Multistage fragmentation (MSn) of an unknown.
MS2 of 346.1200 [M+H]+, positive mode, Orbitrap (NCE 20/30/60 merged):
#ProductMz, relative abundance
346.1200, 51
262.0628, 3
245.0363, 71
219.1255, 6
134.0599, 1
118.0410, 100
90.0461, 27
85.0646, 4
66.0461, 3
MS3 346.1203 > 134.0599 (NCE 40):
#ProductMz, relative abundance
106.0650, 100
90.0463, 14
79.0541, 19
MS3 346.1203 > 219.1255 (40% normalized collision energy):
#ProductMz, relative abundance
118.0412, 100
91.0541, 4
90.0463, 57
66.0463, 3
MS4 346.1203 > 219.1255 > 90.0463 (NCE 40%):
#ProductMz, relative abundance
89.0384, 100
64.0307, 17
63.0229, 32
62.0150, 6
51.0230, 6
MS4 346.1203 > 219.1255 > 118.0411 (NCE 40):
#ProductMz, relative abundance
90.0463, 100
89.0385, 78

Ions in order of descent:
C19H21ClNO3+ -(C11H13ClO2)-> C8H8NO+
C19H21ClNO3+ -(C6H4ClO)-> C13H17NO2+ -(C6H11NO2)-> C7H6+
C19H21ClNO3+ -(C6H4ClO)-> C13H17NO2+ -(C5H11NO)-> C8H6O+
1. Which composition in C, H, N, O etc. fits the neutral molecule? C19H20ClNO3
2. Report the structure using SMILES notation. c1cc(COc2ccc(Cl)cc2)ccc1C(=O)NCC1CCCO1
